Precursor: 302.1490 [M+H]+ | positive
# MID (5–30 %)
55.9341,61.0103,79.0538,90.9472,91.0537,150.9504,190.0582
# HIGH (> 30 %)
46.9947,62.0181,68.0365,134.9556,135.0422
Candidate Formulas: C12H23F3NO2P (-0.4 ppm), C9H16FN9O2 (+2.1 ppm), C16H19N3O3 (-3.0 ppm), C9H24FN5OS2 (+3.6 ppm), C10H24ClN3O5 (+4.2 ppm); 14 CHNOPSFCl formulas within 5 ppm
Formula: C16H19N3O3
Instrument: Orbitrap ID-X
Collision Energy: 60% (normalized)
